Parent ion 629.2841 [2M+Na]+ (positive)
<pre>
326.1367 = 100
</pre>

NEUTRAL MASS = 303.1471
FORMULA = C17H21NO4
RDBE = 8
INSTRUMENT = Bruker timsTOF Pro 2
COLLISION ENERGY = stepped 20/40/60 eV
CCS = 244.0
